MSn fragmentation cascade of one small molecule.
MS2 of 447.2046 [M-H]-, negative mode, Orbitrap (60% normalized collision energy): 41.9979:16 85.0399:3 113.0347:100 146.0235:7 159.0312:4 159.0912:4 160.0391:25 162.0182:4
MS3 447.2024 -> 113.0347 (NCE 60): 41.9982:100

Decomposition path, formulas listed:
C25H27N4O4- -(C21H22N2O2)-> C4H5N2O2-
- What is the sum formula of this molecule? C25H28N4O4
- What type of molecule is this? Carboxylic acids and derivatives
- Proposed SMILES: CC(NC(=O)c1cc2c(OC)ccc(OC)c2n1C)C(=O)NCCc1c[nH]c2ccccc12
